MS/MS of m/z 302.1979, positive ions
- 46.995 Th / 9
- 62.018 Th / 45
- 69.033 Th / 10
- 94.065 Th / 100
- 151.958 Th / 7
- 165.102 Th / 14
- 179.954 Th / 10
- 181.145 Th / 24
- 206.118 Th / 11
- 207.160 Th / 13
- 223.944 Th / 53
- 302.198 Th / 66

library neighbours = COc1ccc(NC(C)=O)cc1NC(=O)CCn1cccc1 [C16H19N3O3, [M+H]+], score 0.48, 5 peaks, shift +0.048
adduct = [M+H]+
formula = C16H23N5O
fragments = 207.160 C11H19N4+; 181.145 C9H17N4+; 94.065 C6H8N+
groups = amide
smiles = CC(C(=O)Nc1n[nH]c(CCC2CCCC2)n1)n1cccc1
instrument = Orbitrap ID-X
collision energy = stepped or merged NCE 20/30/60
